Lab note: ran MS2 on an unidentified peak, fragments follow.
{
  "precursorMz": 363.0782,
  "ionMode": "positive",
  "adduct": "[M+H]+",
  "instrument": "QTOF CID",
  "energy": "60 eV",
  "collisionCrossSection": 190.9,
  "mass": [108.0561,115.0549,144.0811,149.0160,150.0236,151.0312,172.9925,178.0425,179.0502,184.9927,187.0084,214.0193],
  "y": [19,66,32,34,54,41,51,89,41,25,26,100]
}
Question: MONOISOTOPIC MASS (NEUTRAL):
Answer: 362.0701
Question: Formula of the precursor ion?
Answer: C17H17Cl2N4O+
Question: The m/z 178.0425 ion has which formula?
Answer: C10H9ClN+
Question: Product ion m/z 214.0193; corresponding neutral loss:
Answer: C7H7N3O
Question: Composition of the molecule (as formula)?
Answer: C17H16Cl2N4O
Question: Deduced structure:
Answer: Cn1cc(-c2cc(CN3CCc4cc(Cl)cc(Cl)c4C3)on2)cn1
